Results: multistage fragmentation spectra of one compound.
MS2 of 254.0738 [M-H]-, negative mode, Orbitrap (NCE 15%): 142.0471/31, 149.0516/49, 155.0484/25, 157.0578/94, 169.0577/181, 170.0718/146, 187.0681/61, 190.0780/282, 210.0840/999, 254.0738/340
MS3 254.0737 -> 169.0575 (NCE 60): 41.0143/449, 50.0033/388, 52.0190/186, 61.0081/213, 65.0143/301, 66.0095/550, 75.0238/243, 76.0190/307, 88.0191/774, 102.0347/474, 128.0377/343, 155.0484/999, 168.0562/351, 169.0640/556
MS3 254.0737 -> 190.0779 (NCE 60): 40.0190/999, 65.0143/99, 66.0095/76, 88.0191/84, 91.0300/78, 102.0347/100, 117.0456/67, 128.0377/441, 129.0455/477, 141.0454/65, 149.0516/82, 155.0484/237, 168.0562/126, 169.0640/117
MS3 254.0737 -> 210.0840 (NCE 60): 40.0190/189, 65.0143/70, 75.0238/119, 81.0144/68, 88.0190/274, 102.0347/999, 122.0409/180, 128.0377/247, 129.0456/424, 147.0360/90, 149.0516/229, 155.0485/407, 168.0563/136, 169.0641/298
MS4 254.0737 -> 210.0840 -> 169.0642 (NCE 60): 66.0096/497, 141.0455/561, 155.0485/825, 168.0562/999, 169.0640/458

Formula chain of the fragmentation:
C11H10F2N3O2- -(CHFO2)-> C10H9FN3-
C11H10F2N3O2- -(CO2)-> C10H10F2N3- -(F2H3)-> C10H7N3-
FORMULA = C11H11F2N3O2
SMILES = Cc1cc(C(F)F)c2c(C)nn(CC(=O)O)c2n1
